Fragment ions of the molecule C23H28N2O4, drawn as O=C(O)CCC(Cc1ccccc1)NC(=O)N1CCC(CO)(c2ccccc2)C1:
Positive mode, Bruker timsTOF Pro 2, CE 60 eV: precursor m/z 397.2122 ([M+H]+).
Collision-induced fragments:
91.0549; 100
115.0550; 12
117.0706; 16
127.0550; 8
128.0628; 38
131.0859; 10
143.0862; 15
158.0967; 7
